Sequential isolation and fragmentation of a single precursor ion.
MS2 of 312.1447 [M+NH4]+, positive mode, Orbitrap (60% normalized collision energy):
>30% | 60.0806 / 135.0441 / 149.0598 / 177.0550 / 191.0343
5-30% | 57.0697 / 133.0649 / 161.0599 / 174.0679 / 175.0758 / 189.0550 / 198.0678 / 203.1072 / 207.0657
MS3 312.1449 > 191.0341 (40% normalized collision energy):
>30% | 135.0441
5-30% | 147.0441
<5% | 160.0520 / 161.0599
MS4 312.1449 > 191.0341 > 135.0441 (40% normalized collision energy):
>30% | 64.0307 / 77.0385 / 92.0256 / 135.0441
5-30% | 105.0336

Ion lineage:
C15H22NO6+ -(C5H15NO2)-> C10H7O4+ -(C2O2)-> C8H7O2+
{"formula": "C15H18O6", "smiles": "COc1cc(O)c2c(=O)oc(CC(O)CC(C)O)cc2c1", "name": "3-(2,4-dihydroxypentyl)-8-hydroxy-6-methoxyisochromen-1-one"}
